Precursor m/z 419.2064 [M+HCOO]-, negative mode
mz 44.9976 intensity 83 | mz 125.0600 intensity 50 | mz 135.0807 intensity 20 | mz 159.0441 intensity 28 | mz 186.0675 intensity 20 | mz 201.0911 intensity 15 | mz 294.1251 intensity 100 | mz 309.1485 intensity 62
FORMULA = C22H30O5
FRAGMENTS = 309.1485 C20H21O3-, 294.1251 C19H18O3-, 125.0600 C7H9O2-
CLASS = Steroids and steroid derivatives / Hydroxysteroids
SMILES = CC12CC(O)C3C(CC(C)C4=CC(=O)C=CC43C)C1CCC2(O)C(=O)CO
NAME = methylprednisolone
INSTRUMENT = Orbitrap ID-X
COLLISION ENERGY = NCE 60%
